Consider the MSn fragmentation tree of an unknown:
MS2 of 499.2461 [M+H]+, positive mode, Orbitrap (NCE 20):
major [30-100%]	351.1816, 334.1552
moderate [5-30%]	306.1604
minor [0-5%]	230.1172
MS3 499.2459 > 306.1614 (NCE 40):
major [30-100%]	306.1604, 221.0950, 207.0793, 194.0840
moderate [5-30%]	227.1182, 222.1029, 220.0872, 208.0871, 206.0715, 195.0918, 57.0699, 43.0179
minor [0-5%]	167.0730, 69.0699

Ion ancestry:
C28H31N6O3+ -(C9H11N3O2)-> C19H20N3O+
Question: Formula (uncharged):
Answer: C28H30N6O3
Question: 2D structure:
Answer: CNc1cccc(NC(=O)NC2N=C(c3ccccn3)c3ccccc3N(CC(=O)C(C)(C)C)C2=O)c1
Question: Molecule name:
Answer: Sograzepide
